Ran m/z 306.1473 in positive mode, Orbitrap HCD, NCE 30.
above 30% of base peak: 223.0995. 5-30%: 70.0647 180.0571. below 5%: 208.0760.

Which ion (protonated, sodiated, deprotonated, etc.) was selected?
[M+H]+
Determine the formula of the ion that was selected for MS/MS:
C15H21ClN5+
Interpreted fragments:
223.0995 C12H16ClN2+; 180.0571 C10H11ClN+; 70.0647 C4H8N+
Propose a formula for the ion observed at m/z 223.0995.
C12H16ClN2+
Which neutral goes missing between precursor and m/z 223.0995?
C3H5N3
Which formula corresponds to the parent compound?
C15H20ClN5
Double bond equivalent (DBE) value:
8
Any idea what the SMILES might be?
Cc1ccc(Cl)cc1N1CCN(Cc2nncn2C)CC1
